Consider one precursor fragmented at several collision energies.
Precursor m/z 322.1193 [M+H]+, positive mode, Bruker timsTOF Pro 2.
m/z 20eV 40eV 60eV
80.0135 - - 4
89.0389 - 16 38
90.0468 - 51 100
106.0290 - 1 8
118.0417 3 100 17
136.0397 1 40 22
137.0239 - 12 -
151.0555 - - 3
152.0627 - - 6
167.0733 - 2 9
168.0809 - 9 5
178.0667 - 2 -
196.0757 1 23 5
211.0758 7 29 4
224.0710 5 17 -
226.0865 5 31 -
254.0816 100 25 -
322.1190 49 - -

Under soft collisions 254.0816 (C15H12NO3+) leads; under hard collisions 90.0468 (C7H6+) leads.
1. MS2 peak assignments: 254.0816 C15H12NO3+; 226.0865 C14H12NO2+; 224.0710 C14H10NO2+; 196.0757 C13H10NO+; 136.0397 C7H6NO2+; 90.0468 C7H6+; 89.0389 C7H5+
2. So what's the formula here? C18H15N3O3
3. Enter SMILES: c1c(NC(=O)c2ccc(Cn3ccnc3)cc2)ccc2c1OCO2
